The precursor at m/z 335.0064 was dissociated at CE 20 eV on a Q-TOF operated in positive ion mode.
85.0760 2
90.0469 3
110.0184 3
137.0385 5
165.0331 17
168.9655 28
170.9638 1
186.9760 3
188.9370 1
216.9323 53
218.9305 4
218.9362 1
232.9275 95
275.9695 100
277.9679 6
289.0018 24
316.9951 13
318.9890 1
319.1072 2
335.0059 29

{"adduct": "[M+H]+", "formula": "C11H15BrN2O3S", "fragments": "289.0018 C10H14BrN2OS+, 275.9695 C9H11BrNO2S+, 232.9275 C7H6BrO2S+, 216.9323 C7H6BrOS+, 168.9655 C7H6Br+", "smiles": "CNC(=O)C(C)NS(=O)(=O)c1ccc(Br)cc1C"}
